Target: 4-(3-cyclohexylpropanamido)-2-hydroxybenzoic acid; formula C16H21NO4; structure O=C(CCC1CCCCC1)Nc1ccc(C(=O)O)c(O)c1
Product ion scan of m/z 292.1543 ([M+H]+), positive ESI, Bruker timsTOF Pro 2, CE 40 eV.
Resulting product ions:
[77.0387, 2], [79.0543, 7], [80.0500, 8], [92.0504, 4], [93.0701, 10], [95.0857, 3]
[108.0446, 4], [121.1015, 16], [136.0396, 100]
